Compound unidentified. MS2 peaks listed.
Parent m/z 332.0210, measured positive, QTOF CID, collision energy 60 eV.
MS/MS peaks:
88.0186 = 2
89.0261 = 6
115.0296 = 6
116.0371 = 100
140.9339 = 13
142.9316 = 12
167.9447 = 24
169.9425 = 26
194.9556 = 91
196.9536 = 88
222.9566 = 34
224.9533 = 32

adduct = [M+H]+
neutral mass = 331.0132
precursor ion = C12H13BrF2N3O+
fragments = 194.9556 C7H4BrN2+; 116.0371 C7H4N2+; 115.0296 C7H3N2+
formula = C12H12BrF2N3O
rdbe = 7
smiles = CCN(CC(F)F)C(=O)c1cc(Br)cc2[nH]cnc12
